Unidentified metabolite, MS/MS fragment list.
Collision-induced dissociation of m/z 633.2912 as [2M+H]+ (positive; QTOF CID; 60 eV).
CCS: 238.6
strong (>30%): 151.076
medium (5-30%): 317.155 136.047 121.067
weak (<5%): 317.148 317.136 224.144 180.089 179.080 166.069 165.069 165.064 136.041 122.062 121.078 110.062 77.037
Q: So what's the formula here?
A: C17H20N2O4
Q: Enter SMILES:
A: COc1ccc(CN(C)C(=O)c2ccn(C)c(=O)c2)c(OC)c1
